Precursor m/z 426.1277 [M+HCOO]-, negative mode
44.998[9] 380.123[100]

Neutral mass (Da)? 381.1300. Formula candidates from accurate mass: C13H19ClF3N7O (+0.9 ppm), C18H18F3N3O3 (-1.4 ppm), C13H24N3O8P (-1.6 ppm), C11H23F4N5OS2 (+3.9 ppm), C17H24N3O3PS (+5.0 ppm); 62 CHNOPSFCl formulas within 5 ppm. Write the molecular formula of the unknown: C18H18F3N3O3. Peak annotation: 380.123 C18H17F3N3O3-. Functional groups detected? amide; benzene ring; pyridine; morpholine; trifluoromethyl. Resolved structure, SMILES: O=C(NCc1ccc(OC(F)(F)F)cc1)c1cncc(N2CCOCC2)c1. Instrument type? Orbitrap ID-X. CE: NCE 15%.
